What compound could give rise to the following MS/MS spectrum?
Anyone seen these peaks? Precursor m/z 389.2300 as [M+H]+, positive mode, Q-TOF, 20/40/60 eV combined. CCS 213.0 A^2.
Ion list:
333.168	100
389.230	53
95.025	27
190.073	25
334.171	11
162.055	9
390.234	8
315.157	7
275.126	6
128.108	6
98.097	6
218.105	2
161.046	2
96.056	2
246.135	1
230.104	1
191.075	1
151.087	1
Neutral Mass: 388.2223
Precursor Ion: C19H29N6O3+
Fragments: 333.168 C15H21N6O3+, 315.157 C15H19N6O2+, 275.126 C12H15N6O2+, 190.073 C8H8N5O+, 95.025 C4H3N2O+
Neutral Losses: C4H8 (butene) to 333.168
Formula: C19H28N6O3
Rdbe: 9
Groups: amide; morpholine; pyrazole
Smiles: CC1CN(C(=O)Cn2cc(NC(=O)c3cnn(C(C)(C)C)c3)cn2)CC(C)O1
